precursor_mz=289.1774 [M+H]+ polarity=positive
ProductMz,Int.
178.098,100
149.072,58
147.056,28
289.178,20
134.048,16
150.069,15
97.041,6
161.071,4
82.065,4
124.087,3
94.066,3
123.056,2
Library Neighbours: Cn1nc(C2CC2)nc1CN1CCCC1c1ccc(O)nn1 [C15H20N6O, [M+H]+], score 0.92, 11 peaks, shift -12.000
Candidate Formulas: C14H20N6O (+0.9 ppm), C14H28N2S2 (+2.5 ppm), C13H24F4O2 (-3.9 ppm); 14 CHNOPSFCl formulas within 10 ppm
Formula: C14H20N6O
Fragments: 178.098 C9H12N3O+; 161.071 C9H9N2O+; 149.072 C8H9N2O+; 147.056 C8H7N2O+; 97.041 C4H5N2O+
Groups: tertiary amine, pyrrolidine
Smiles: CCn1c(C)nnc1CN1CCCC1c1ccc(O)nn1
Instrument: Bruker timsTOF Pro 2
Collision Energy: 20/40/60 eV combined
Ccs: 167.0
